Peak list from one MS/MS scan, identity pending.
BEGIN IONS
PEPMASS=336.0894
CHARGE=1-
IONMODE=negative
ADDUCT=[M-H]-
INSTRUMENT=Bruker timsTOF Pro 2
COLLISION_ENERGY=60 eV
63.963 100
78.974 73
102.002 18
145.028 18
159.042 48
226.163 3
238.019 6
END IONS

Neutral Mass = 337.0959
Precursor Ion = C14H17F3NO3S-
Fragments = 159.042 C8H6F3-, 78.974 HNO2S-, 63.963 O2S-
Formula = C14H18F3NO3S
Rdbe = 5
Groups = alcohol, sulfonamide, benzene ring, trifluoromethyl
Name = N-[(1S,2S)-2-hydroxycyclohexyl]-1-[3-(trifluoromethyl)phenyl]methanesulfonamide
Smiles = c1ccc(CS(=O)(=O)NC2CCCCC2O)cc1C(F)(F)F
